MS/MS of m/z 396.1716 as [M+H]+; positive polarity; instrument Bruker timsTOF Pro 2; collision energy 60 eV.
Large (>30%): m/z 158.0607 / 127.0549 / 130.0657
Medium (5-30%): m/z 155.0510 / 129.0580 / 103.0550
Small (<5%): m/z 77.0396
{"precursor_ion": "C25H22N3O2+", "formula": "C25H21N3O2", "rdbe": "17", "groups": "amide; benzene ring; pyridine; piperazine", "smiles": "c1ccc2ccccc2c1C(=O)N1CCN(C(=O)c2cccc3ncccc23)CC1", "name": "5-[4-(naphthalene-1-carbonyl)piperazine-1-carbonyl]quinoline"}
